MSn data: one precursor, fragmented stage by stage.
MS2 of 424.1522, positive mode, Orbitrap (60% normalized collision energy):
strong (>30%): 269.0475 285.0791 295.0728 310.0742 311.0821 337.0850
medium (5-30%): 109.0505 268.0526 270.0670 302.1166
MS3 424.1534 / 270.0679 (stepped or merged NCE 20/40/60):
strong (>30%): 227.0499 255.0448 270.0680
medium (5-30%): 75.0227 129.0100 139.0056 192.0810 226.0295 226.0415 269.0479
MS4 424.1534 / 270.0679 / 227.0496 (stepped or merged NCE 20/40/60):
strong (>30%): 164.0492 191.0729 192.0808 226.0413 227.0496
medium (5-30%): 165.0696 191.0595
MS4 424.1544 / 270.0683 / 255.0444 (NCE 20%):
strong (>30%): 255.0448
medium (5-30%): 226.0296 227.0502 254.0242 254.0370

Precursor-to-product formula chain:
C22H23ClN5O2+, minus C6H10N4O gives C16H13ClNO+, minus C2H3O gives C14H10ClN+
C22H23ClN5O2+, minus C6H10N4O gives C16H13ClNO+, minus CH3 gives C15H10ClNO+
Which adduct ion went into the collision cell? [M+H]+. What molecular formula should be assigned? C22H22ClN5O2. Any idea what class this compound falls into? 1,4-benzodiazepines. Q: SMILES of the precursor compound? CCNC(=O)CC1N=C(c2ccc(Cl)cc2)c2cc(OC)ccc2-n2c(C)nnc21.
